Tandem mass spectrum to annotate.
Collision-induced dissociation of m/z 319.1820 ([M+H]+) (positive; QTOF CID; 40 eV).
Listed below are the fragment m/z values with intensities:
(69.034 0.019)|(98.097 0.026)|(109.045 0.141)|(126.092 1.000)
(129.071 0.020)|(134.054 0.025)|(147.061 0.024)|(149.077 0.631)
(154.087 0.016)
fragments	149.077 C10H10F+; 126.092 C7H12NO+; 109.045 C7H6F+
formula	C18H23FN2O2
smiles	CCC(C(=O)NC1CCCc2ccc(F)cc21)N1CCCC1=O
name	N-(7-fluoro-1,2,3,4-tetrahydronaphthalen-1-yl)-2-(2-oxopyrrolidin-1-yl)butanamide
